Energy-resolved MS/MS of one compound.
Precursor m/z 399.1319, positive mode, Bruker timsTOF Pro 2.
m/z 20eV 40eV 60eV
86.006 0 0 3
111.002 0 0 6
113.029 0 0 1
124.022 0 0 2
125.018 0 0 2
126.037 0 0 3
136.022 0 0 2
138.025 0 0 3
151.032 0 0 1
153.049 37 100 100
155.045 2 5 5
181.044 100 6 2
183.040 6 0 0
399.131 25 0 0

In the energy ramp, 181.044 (C8H9N2OS+) starts as the base peak and 153.049 (C7H9N2S+) ends as it.
{"adduct": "[M+H]+", "fragments": "181.044 C8H9N2OS+; 153.049 C7H9N2S+", "formula": "C20H22N4OS2", "smiles": "Cc1ccc(Cc2sc(NC(=O)C3CCCN3c3nccs3)nc2C)cc1"}
